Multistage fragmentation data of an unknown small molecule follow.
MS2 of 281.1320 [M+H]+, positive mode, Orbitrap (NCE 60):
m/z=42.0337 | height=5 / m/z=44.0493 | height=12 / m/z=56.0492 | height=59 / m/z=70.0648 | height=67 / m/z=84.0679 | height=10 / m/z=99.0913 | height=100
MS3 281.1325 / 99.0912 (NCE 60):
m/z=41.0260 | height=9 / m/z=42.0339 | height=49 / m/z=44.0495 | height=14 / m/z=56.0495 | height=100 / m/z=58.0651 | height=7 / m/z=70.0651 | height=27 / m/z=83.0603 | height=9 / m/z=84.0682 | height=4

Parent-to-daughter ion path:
C12H15F2N6+, minus C7H4F2N4 gives C5H11N2+
- Top-ranked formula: C12H14F2N6
- Annotated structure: Fc1ccc(-n2nnnc2CN2CCNCC2)cc1F
